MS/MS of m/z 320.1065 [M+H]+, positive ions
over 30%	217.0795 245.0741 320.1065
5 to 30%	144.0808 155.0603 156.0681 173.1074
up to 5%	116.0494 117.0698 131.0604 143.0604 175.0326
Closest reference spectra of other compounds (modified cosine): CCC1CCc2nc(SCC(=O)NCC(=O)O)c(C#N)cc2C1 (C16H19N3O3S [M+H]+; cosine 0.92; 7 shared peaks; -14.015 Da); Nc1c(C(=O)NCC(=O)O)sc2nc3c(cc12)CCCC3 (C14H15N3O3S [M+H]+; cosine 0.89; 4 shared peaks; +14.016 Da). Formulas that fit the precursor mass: C15H17N3O3S (+0.5 ppm), C8H23ClN5O2PS (-2.0 ppm), C10H24Cl2N3O2P (+2.8 ppm), C9H20Cl2FN5O2 (+4.4 ppm); 31 CHNOPSFCl formulas within 5 ppm. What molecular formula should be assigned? C15H17N3O3S. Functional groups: carboxylic acid, amide, nitrile, thioether, pyridine. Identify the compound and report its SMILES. N#Cc1cc2c(nc1SCC(=O)NCC(=O)O)CCCCC2. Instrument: Orbitrap ID-X, MSn scans merged into one pseudo-MS2. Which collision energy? merged NCE 15/20/40/60.
